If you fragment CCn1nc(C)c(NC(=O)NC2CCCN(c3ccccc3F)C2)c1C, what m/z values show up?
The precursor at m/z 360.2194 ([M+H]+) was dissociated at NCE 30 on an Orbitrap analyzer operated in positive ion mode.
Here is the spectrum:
    178.103   100
    166.098   97
    195.129   14
    221.109   9
    140.118   3
    360.219   2
